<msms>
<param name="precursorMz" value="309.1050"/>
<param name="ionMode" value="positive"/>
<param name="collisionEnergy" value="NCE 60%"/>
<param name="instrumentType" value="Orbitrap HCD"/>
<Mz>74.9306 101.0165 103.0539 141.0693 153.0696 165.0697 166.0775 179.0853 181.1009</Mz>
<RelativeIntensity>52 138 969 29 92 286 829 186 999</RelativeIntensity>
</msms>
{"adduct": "[M+H]+", "formula": "C18H16N2OS", "groups": "amide; benzene ring; thiazole", "name": "2,2-diphenyl-N-(1,3-thiazol-2-yl)propanamide", "smiles": "CC(C(=O)Nc1nccs1)(c1ccccc1)c1ccccc1"}
